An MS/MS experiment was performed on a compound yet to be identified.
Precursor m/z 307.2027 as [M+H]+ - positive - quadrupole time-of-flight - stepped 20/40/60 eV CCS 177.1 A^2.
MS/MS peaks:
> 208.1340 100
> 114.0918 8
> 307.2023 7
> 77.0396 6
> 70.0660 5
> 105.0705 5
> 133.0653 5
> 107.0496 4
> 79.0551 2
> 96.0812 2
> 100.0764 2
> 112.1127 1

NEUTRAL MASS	306.1943
PRECURSOR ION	C17H27N2O3+
FRAGMENTS	208.1340 C12H18NO2+; 114.0918 C6H12NO+; 105.0705 C8H9+; 77.0396 C6H5+; 70.0660 C4H8N+
DIAGNOSTIC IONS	77.0396 = phenyl, 70.0660 = pyrrolinium (proline/pyrrolidine immonium)
FORMULA	C17H26N2O3
RDBE	6
GROUPS	amide; alcohol; secondary amine; benzene ring; pyrrolidine
SMILES	CC(C)(NCC(O)COc1ccccc1)C(=O)N1CCCC1
